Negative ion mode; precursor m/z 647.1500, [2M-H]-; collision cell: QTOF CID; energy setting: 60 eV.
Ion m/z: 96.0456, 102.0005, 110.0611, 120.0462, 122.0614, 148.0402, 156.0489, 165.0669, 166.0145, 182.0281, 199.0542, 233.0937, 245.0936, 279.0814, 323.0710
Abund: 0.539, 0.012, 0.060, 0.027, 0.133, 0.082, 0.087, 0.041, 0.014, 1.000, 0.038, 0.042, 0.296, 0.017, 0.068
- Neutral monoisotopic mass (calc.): 324.0780
- MolecularFormula: C14H16N2O5S
- Write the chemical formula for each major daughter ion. 245.0936 C13H13N2O3-, 182.0281 C8H8NO2S-, 96.0456 C5H6NO-
- Notes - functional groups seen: carboxylic acid; amide; lactam; thioether; furan
- What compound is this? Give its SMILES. CC12CCC(=O)N1C(C(=O)NCc1ccc(C(=O)O)o1)CS2
